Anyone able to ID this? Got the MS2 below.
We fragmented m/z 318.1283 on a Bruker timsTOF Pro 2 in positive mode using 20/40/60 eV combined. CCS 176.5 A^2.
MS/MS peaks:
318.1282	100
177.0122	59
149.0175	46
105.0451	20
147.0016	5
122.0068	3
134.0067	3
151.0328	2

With [M+H]+ as the ion type, we get M = 318.1283 - 1.0073 = 317.1210.
The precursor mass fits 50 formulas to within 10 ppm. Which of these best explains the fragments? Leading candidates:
C10H18F3N3O5 +3.7 ppm, 81%
C16H19N3O2S +3.9 ppm, 100%
C15H21ClFNO3 +5.1 ppm, 81%
C11H20ClN7S +6.6 ppm, 97%
C11H17F2N7S -7.6 ppm, 57%
Fragments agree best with C16H19N3O2S, which has 9 rings plus double bonds and a +3.9 ppm error.
Taking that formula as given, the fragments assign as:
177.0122 C8H5N2OS+, loss of C8H15NO
149.0175 C7H5N2S+, loss of C9H15NO2
147.0016 C7H3N2S+, loss of C9H17NO2
Annotated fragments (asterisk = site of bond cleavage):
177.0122 *C(=O)c1sc2ncccc2c1N
149.0175 *c1sc2ncccc2c1N
147.0016 *c1sc2ncccc2c1N
In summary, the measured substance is Nc1c(C(=O)N2CCOCC2CC2CC2)sc2ncccc12, of composition C16H19N3O2S.
Note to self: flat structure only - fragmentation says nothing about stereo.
